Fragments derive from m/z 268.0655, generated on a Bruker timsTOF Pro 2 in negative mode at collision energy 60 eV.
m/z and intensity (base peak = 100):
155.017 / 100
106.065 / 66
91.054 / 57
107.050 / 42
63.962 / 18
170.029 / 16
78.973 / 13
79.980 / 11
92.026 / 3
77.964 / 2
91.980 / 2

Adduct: [M-H]-
Neutral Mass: 269.0722
Precursor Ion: C12H14NO4S-
Fragments: 170.029 C7H8NO2S-; 155.017 C7H7O2S-; 91.054 C7H7-; 79.980 H2NO2S-; 78.973 HNO2S-; 63.962 O2S-
Formula: C12H15NO4S
Rdbe: 6
Groups: carboxylic acid, sulfonamide, benzene ring, pyrrolidine
Smiles: Cc1cccc(S(=O)(=O)N2CCC(C(=O)O)C2)c1
Name: 1-(3-methylbenzenesulfonyl)pyrrolidine-3-carboxylic acid
